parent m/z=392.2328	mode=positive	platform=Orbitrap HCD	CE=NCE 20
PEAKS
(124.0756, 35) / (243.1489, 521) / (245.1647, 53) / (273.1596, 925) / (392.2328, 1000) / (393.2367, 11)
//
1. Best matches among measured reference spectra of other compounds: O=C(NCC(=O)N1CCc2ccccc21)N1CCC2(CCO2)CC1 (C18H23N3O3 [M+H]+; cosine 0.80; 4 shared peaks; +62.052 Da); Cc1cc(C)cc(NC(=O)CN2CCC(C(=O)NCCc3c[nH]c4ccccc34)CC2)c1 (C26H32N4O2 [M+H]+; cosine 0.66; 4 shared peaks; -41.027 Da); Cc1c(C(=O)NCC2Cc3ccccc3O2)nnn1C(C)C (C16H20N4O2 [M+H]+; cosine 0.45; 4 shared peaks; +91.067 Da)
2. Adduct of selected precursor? [M+H]+
3. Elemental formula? C24H29N3O2
4. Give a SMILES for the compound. Cc1cc(C)cc(NC(=O)CN2CCC(C(=O)N3CCc4ccccc43)CC2)c1
